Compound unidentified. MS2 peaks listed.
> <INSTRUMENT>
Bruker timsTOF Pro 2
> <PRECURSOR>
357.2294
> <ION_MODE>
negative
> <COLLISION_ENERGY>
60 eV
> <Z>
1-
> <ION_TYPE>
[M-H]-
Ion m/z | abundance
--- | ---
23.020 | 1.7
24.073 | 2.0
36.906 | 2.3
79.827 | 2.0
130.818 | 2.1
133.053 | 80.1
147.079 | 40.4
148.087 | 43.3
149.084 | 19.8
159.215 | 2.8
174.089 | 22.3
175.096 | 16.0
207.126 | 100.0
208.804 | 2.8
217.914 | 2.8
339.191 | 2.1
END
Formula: C20H30N4O2
Smiles: COC1CC(c2nc(C3CC3)n[nH]2)N(C(=O)C=C2CCC(C)(C)CC2)C1
